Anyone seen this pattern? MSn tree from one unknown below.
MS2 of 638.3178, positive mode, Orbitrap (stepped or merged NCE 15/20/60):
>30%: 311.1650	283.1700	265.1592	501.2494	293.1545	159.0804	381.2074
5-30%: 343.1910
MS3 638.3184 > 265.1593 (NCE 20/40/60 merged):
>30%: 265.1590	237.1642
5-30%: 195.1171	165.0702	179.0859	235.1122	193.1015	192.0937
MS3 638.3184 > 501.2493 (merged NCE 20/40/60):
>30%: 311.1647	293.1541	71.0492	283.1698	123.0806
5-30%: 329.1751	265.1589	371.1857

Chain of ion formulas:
C32H48NO12+ -(C4H11NO4)-> C28H37O8+
1. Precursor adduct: [M+NH4]+
2. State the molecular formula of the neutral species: C32H44O12
3. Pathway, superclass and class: Terpenoids > Diterpenoids > Jatrophane diterpenoids
4. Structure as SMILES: C=C1C(OC(C)=O)C(OC(=O)C(C)C)C(=O)C(C)(C)C=CC(C)C(=O)C2(OC(C)=O)CC(C)C(OC(C)=O)C2C1OC(C)=O
